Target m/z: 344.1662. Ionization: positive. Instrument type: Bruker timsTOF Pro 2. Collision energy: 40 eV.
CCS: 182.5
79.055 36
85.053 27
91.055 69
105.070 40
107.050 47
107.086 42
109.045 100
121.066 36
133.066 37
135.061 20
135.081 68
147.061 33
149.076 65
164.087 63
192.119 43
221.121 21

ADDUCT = [M+H]+
NEUTRAL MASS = 343.1584
FORMULA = C20H22FNO3
FRAGMENTS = 192.119 C12H15FN+; 164.087 C10H11FN+; 149.076 C10H10F+; 135.081 C9H11O+; 109.045 C7H6F+; 107.086 C8H11+; 107.050 C7H7O+; 105.070 C8H9+
DIAGNOSTIC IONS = 109.045 = fluorobenzyl
SMILES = c1(CC2CN(C(=O)C(C)Oc3cccc(CO)c3)C2)ccccc1F
